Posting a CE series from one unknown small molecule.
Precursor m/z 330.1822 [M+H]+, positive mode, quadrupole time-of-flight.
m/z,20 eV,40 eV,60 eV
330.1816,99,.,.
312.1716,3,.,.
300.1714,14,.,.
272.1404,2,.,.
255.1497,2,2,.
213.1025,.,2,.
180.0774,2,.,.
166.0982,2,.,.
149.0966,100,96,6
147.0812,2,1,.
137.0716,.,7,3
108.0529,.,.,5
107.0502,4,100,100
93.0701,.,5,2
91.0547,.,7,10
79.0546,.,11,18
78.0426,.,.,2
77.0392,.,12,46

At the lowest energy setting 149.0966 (C10H13O+) is the base peak; at the highest, 107.0502 (C7H7O+) is.
Which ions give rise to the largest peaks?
300.1714 C17H22N3O2+, 149.0966 C10H13O+, 107.0502 C7H7O+, 79.0546 C6H7+, 77.0392 C6H5+
Neutral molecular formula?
C18H23N3O3
Putative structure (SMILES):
c1(OCCC)cccc(CNC(=O)Cn2cc3c(n2)CCOC3)c1
